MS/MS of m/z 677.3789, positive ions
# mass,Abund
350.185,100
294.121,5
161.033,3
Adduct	[2M+Na]+
Formula	C19H25N3O2
Smiles	CC1Cc2ccccc2N1C(=O)CCCc1nc(C(C)(C)C)no1
Name	4-(3-tert-butyl-1,2,4-oxadiazol-5-yl)-1-(2-methyl-2,3-dihydro-1H-indol-1-yl)butan-1-one
Instrument	Bruker timsTOF Pro 2
Collision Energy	40 eV
Ccs	248.1
